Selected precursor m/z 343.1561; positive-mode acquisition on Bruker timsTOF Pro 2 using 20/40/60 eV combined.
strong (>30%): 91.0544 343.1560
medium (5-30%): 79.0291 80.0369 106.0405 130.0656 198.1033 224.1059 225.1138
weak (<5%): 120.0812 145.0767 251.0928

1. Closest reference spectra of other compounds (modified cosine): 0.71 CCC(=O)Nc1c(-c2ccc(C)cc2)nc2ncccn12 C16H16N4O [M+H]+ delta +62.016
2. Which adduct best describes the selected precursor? [M+H]+
3. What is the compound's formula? C21H18N4O
4. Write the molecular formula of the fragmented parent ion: C21H19N4O+
5. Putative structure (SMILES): Cc1ccc(-c2nc3ncccn3c2NC(=O)Cc2ccccc2)cc1
